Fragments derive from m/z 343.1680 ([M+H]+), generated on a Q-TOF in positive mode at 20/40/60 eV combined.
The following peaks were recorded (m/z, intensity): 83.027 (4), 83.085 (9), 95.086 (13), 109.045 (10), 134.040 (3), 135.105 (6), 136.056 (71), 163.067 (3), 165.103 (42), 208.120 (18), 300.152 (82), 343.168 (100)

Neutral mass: 342.1604. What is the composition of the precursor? C17H20FN6O+. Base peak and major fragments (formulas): 165.103 C9H13N2O+, 109.045 C7H6F+, 83.085 C6H11+. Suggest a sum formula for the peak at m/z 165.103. C9H13N2O+. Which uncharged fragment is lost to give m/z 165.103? C8H7FN4. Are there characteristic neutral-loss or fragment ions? 109.045 = fluorobenzyl. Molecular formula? C17H19FN6O. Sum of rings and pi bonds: 11. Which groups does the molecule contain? benzene ring; aryl fluoride. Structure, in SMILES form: Cc1cc(-c2nnn(Cc3noc(C4CCCCC4)n3)n2)ccc1F.
